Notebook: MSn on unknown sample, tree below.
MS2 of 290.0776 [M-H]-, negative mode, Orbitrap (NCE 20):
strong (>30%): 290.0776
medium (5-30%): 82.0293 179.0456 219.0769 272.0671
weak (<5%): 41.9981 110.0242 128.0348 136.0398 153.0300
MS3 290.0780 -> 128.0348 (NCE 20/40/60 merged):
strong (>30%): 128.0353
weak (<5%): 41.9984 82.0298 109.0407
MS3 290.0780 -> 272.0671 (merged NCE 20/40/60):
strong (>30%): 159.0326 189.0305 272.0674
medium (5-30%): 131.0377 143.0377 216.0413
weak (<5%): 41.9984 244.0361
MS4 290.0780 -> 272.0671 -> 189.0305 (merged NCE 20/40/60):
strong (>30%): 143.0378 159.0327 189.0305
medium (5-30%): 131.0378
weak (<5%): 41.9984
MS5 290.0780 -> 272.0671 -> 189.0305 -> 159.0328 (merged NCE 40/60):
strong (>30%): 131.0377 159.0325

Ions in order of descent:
C13H12N3O5- -(H2O)-> C13H10N3O4- -(C4H5NO)-> C9H5N2O3- -(NO)-> C9H5NO2-
FORMULA	C13H13N3O5
SMILES	N(C(=O)c1cccc([N+](=O)[O-])c1C)C1CCC(=O)NC1=O
